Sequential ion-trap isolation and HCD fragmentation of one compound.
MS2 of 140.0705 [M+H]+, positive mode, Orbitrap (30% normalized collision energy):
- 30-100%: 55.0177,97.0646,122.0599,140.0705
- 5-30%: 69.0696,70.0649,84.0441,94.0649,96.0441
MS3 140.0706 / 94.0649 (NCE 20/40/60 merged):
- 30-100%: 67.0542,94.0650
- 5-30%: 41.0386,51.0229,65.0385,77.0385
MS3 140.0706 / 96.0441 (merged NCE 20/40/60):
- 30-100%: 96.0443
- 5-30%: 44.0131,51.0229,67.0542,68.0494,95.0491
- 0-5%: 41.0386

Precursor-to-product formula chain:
C7H10NO2+, minus CH2O2 gives C6H8N+
C7H10NO2+, minus C2H4O gives C5H6NO+
{"formula": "C7H9NO2", "name": "Rolziracetam", "smiles": "C1(=O)CCC2CCC(=O)N12"}
